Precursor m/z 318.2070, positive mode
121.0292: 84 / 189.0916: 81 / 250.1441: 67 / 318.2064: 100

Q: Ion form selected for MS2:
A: [M+H]+
Q: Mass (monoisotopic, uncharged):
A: 317.1991
Q: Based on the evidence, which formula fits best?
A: C19H27NO3
Q: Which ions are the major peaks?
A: 250.1441 C14H20NO3+; 189.0916 C12H13O2+; 121.0292 C7H5O2+
Q: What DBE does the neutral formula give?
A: 7
Q: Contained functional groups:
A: amide; methoxy; benzene ring; piperidine; prenyl
Q: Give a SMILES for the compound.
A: COCC1CCN(C(=O)c2cccc(OCC=C(C)C)c2)CC1
Q: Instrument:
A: Bruker timsTOF Pro 2
Q: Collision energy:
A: 20 eV
Q: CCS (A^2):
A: 185.2
